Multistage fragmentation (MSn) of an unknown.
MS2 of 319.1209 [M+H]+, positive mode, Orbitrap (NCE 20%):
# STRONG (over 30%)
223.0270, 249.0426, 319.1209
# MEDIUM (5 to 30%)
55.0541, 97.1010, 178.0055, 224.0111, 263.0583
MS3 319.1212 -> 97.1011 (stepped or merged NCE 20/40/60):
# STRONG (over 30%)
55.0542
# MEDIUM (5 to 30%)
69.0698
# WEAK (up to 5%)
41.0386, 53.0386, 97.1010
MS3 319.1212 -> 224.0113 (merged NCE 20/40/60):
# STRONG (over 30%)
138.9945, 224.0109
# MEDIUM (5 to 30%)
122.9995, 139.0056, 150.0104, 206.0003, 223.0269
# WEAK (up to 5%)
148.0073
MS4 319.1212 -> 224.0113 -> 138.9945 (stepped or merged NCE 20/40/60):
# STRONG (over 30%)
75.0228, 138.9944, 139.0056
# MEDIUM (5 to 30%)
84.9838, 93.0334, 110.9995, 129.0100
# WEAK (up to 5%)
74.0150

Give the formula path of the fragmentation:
C17H20ClN2O2+ -(C10H7ClN2O2)-> C7H13+
- Empirical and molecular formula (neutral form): C17H19ClN2O2
- Annotated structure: CC1CCCC(C)N1C(=O)c1cc(-c2ccccc2Cl)on1
